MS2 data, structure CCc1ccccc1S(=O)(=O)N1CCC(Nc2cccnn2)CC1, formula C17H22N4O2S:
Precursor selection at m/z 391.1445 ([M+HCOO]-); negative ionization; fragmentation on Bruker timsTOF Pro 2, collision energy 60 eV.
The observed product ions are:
94.0400 100 C4H4N3-
169.0325 54 C8H9O2S-
93.0458 42 C5H5N2-
105.0726 33 C8H9-
107.0585 24
107.0618 22 C6H7N2-
184.0530 17
148.0884 13 C8H10N3-
121.0659 10
184.0424 7 C8H10NO2S-
